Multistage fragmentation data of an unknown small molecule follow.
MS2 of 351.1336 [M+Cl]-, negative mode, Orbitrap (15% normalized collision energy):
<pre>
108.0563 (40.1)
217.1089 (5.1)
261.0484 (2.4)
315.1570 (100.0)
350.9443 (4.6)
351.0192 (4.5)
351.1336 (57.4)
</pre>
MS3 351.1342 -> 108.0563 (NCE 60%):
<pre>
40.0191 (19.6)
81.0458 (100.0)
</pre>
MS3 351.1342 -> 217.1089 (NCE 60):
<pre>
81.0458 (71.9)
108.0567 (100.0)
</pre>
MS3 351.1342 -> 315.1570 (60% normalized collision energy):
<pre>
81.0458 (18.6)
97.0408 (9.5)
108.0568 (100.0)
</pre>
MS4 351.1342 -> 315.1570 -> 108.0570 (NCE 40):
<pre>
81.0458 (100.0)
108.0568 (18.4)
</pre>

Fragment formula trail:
C15H20ClN6O2- -(C10H14ClN3O2)-> C5H6N3-
C15H20ClN6O2- -(C4H7ClN2O)-> C11H13N4O-
C15H20ClN6O2- -(ClH)-> C15H19N6O2- -(C10H13N3O2)-> C5H6N3-
Formula	C15H20N6O2
Smiles	Cc1ncc(NC(=O)NC2CCCC2Oc2cnn(C)c2)cn1
